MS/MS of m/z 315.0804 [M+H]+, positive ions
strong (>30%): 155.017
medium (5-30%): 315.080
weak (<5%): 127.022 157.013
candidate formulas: C24H10O (-0.1 ppm), C10H13F3N2O6 (+1.8 ppm), C16H14N2O3S (+1.9 ppm), C8H19ClN6OS2 (-6.1 ppm); 68 CHNOPSFCl formulas within 10 ppm
formula: C16H14N2O3S
smiles: COC(=O)c1ccc(Cn2cnc3c(C)cccc3c2=O)s1
name: methyl 5-[(8-methyl-4-oxo-3,4-dihydroquinazolin-3-yl)methyl]thiophene-2-carboxylate
instrument: Bruker timsTOF Pro 2
collision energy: 20 eV
ccs: 175.1
